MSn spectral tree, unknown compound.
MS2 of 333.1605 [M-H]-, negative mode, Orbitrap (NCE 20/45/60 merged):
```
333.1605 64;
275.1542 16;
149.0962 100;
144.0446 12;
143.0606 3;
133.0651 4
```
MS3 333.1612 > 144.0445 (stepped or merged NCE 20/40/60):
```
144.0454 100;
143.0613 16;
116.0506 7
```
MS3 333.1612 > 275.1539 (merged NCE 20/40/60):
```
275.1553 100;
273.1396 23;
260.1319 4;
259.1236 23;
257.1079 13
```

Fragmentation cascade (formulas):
C21H21N2O2- -(C2H2O2)-> C19H19N2-
Formula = C21H22N2O2
Smiles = CC(C)(C)c1ccc(OCC(=O)Nc2cccc3ncccc23)cc1
